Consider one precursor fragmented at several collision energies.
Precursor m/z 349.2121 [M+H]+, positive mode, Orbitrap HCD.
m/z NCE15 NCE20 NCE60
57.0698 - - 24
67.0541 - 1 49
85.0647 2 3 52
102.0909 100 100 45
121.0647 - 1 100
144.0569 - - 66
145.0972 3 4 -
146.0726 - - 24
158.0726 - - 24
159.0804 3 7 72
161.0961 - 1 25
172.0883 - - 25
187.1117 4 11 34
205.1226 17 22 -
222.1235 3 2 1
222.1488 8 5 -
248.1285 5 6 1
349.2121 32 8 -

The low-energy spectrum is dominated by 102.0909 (C5H12NO+), the high-energy spectrum by 121.0647 (C8H9O+).
fragments: 205.1226 C13H17O2+; 187.1117 C13H15O+; 172.0883 C12H12O+; 161.0961 C11H13O+; 159.0804 C11H11O+; 158.0726 C11H10O+; 146.0726 C10H10O+; 144.0569 C10H8O+
formula: C19H28N2O4
smiles: COc1ccc(C2(CNC(=O)NC3CCOCC3)CCOCC2)cc1
